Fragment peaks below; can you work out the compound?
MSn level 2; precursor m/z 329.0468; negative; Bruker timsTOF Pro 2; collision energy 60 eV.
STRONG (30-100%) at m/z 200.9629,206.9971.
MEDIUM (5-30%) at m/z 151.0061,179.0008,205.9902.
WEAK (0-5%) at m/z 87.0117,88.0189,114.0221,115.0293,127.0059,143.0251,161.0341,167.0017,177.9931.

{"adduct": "[M-H]-", "formula": "C14H16Cl2N2O3", "smiles": "Clc1cc(NC(C)=O)cc(Cl)c1NC(=O)COCC1CC1"}
